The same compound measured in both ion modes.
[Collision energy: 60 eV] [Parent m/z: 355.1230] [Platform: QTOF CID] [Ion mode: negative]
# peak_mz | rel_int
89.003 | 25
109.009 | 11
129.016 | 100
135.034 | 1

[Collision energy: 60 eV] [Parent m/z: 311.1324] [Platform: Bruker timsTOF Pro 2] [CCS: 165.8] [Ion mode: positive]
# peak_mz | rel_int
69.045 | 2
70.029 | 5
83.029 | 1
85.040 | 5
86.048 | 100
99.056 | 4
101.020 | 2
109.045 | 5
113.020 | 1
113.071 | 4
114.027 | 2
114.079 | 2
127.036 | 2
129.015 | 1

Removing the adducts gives 310.1248 from 355.1230 as [M+HCOO]-; 310.1251 from 311.1324 as [M+H]+.
formula: C14H16F2N4O2
fragments: from the [M+H]+ precursor, 109.045 C7H6F+, 99.056 C4H7N2O+, 86.048 C3H6N2O+, 85.040 C3H5N2O+, 70.029 C3H4NO+
name: 1-[2-(2,4-difluorophenoxy)ethyl]-3-[2-(1H-imidazol-1-yl)ethyl]urea
smiles: O=C(NCCOc1ccc(F)cc1F)NCCn1ccnc1
